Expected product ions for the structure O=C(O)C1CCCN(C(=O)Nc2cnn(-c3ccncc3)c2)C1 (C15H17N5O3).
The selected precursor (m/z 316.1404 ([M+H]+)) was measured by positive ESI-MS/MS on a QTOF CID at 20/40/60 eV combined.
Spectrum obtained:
strong (>30%): 316.142 [C15H18N5O3+] 187.063 [C9H7N4O+]
medium (5-30%): 159.067 [C8H7N4+] 132.056 131.061
weak (<5%): 105.045 [C6H5N2+] 79.043 [C5H5N+]
